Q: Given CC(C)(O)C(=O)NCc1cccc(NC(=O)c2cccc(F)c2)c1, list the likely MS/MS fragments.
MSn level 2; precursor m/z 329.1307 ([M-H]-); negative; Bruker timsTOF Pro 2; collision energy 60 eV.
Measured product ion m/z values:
<pre>
95.0304=100 C6H4F-
75.0243=77 C6H3-
118.0305=17
184.0562=12 C12H7FN-
243.0942=4 C14H12FN2O-
138.0370=4 C7H5FNO-
120.0461=3
92.0504=3 C6H6N-
186.0717=2 C12H9FN-
117.0468=2
</pre>
Collision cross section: 177.1
